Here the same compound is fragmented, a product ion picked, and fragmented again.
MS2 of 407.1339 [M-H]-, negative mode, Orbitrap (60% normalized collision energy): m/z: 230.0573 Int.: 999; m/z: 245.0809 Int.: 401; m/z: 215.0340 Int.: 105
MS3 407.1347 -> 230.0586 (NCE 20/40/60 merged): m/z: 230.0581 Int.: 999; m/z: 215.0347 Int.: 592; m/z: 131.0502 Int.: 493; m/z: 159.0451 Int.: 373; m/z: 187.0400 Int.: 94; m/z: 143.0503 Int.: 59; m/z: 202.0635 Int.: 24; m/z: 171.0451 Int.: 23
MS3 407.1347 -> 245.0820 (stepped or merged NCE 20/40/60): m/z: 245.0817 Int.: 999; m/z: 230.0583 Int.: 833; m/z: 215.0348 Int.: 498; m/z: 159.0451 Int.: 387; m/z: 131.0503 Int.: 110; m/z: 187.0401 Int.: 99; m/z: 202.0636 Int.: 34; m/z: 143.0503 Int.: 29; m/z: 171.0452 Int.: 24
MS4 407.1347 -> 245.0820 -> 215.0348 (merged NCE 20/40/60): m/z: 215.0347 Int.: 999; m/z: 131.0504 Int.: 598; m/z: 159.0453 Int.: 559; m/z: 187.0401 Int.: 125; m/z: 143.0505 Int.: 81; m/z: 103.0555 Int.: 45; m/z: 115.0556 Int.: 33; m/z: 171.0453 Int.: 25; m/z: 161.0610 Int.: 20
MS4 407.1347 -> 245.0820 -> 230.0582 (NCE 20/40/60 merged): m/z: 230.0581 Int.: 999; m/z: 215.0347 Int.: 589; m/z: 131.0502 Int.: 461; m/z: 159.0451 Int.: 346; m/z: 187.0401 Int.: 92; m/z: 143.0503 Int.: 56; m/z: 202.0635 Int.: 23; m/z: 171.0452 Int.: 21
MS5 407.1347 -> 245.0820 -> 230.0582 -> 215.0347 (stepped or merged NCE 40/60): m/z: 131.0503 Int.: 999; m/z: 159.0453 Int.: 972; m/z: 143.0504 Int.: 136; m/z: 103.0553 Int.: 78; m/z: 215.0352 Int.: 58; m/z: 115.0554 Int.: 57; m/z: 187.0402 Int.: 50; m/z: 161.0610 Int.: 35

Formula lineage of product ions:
C20H23O9- -(C7H13O5)-> C13H10O4-
C20H23O9- -(C6H10O5)-> C14H13O4- -(C2H6)-> C12H7O4-
C20H23O9- -(C6H10O5)-> C14H13O4- -(CH3)-> C13H10O4- -(CH3)-> C12H7O4-
MolecularFormula: C20H24O9
What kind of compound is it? Organooxygen compounds
Assign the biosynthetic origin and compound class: Polyketides; Naphthalenes; Naphthalenes and derivatives
What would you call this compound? Torachrysone 8-O-Glucoside
Tentative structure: O1C(CO)C(O)C(O)C(O)C1Oc1cc(OC)cc2cc(C)c(C(C)=O)c(O)c12
